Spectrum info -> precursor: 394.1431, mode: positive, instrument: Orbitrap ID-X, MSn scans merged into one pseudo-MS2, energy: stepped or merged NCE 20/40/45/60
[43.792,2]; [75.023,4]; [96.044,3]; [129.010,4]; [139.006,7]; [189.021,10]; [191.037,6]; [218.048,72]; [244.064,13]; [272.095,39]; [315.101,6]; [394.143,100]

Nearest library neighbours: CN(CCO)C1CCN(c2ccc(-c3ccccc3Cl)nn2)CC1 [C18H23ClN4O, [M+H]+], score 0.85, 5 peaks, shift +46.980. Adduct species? [M+H]+. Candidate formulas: C21H20ClN5O (+0.5 ppm), C13H18F3N7O4 (-3.6 ppm), C19H25ClN3O2P (-3.7 ppm); 69 CHNOPSFCl formulas within 5 ppm. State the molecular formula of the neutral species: C21H20ClN5O. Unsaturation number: 14. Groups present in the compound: amide, benzene ring, pyridine, piperidine, aryl chloride. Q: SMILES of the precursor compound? O=C(NC1CCN(c2ccc(-c3ccccc3Cl)nn2)CC1)c1ccccn1.
